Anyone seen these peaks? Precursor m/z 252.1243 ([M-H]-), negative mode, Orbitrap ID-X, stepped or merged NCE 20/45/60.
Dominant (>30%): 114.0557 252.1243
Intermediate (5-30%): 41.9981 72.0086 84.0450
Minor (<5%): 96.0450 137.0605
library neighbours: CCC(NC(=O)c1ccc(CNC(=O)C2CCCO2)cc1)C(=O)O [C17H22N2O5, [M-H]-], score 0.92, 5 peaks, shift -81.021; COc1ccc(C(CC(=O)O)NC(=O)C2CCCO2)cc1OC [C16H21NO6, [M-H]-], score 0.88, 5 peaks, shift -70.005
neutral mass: 253.1314
candidate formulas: C13H19NO4 (+0.7 ppm), C10H20FNO5 (-3.8 ppm), C8H20ClN5O2 (+4.0 ppm), C14H15N5 (-4.6 ppm), C7H20N5O3P (+4.7 ppm); 6 CHNOPSFCl formulas within 5 ppm
formula: C13H19NO4
fragments: 114.0557 C5H8NO2-, 84.0450 C4H6NO-, 72.0086 C2H2NO2-, 41.9981 CNO-
diagnostic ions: 41.9981 = cyanate
groups: carboxylic acid, amide
smiles: OC(=O)C1C2CCC(C2)C1NC(=O)C1CCCO1
